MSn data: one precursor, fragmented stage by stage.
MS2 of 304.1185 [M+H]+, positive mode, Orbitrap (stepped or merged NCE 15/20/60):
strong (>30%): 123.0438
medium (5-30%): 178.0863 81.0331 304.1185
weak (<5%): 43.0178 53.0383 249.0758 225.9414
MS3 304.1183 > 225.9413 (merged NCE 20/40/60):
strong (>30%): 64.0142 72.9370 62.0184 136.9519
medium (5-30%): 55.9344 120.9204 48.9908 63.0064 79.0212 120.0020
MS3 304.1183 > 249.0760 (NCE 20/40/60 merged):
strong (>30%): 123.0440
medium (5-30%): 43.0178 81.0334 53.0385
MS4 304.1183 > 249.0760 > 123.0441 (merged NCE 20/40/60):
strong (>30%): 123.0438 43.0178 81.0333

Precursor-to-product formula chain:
C16H18NO5+ -(C3H5N)-> C13H13O5+ -(C6H6O3)-> C7H7O2+
What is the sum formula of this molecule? C16H17NO5
Structure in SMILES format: Cc1cc(C(=O)N2CC(Oc3cc(C)oc(=O)c3)C2)c(C)o1
